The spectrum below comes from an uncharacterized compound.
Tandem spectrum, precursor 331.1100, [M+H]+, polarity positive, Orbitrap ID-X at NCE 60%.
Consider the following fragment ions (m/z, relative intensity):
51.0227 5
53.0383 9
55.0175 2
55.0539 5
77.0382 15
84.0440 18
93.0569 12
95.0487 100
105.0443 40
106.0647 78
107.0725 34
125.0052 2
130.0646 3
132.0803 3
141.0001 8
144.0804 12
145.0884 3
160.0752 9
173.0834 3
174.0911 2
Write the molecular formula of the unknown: C17H18N2O3S. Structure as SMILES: O=C1CC(CNS(=O)(=O)c2ccccc2)CN1c1ccccc1.
